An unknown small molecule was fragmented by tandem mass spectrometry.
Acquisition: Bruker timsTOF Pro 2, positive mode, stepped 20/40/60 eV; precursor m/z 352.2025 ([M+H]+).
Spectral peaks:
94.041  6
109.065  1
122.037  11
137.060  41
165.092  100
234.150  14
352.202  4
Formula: C21H25N3O2
Smiles: c1(OCC)cc(CN2CCCC2c2nc3ccccc3[nH]2)ccc1OC
